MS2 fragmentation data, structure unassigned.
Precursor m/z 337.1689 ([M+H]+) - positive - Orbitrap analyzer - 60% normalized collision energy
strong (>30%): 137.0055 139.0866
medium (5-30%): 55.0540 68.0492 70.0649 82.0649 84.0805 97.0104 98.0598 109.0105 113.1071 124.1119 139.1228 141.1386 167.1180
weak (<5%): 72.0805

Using [M+H]+, the arithmetic 337.1689 - 1.0073 gives 336.1616 Da for M.
Tolerance 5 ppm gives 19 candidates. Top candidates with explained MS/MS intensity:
C16H24N4O2S -1.1 ppm, 100%
C9H21FN10OS +3.5 ppm, 100%
C13H25FN4O3S -4.5 ppm, 78%
Fragment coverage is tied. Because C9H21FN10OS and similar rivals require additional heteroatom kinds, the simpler C16H24N4O2S is chosen (-1.1 ppm; RDBE 7).
Interpreting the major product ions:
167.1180 C9H15N2O+, loss of C7H10N2OS
139.0866 C7H11N2O+, loss of C9H14N2OS
137.0055 C7H5OS+, loss of C9H20N4O
124.1119 C8H14N+, loss of C8H11N3O2S
113.1071 C6H13N2+, loss of C10H12N2O2S
109.0105 C6H5S+, loss of C10H20N4O2
70.0649 C4H8N+, loss of C12H17N3O2S; pyrrolinium (proline/pyrrolidine immonium)
Fragmentation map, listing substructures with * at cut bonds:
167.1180 *C(=O)N1CCC(N2CCCC2)C1
137.0055 *C(=O)CC(*)c1cccs1
124.1119 *CCC(C*)N1CCCC1
109.0105 *CC(*)c1cccs1
What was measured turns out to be NC(=O)NC(CC(=O)N1CCC(N2CCCC2)C1)c1cccs1, i.e. C16H24N4O2S.
